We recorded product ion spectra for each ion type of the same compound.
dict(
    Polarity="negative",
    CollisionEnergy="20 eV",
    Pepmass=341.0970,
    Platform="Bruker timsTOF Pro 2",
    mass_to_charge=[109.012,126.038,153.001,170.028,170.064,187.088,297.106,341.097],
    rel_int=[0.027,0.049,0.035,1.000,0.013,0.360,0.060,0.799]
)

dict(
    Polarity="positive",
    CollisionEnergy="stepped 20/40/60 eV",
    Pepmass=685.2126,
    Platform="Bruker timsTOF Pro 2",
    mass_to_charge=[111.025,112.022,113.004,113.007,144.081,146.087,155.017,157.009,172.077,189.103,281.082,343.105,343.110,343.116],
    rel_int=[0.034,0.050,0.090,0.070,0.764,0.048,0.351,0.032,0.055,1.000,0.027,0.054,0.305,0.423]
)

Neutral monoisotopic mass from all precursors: 342.1043 from 341.0970 as [M-H]-; 342.1027 from 685.2126 as [2M+H]+.
1. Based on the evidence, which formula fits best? C18H18N2O3S
2. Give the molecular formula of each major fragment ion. from the [M-H]- precursor, 297.106 C17H17N2OS-; 187.088 C11H11N2O-; 170.028 C7H8NO2S-; 153.001 C7H5O2S-; 126.038 C6H8NS-
3. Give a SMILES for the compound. Cc1cccc2c(CC(=O)NC(CC(=O)O)c3cccs3)c[nH]c12
